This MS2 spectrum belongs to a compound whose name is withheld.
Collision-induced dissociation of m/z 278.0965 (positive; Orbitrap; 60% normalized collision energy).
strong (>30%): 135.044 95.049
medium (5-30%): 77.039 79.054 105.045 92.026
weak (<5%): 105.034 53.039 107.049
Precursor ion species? [M+H]+. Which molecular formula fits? C13H15N3O2S. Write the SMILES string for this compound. CCCc1nnc(NC(=O)c2ccccc2OC)s1.
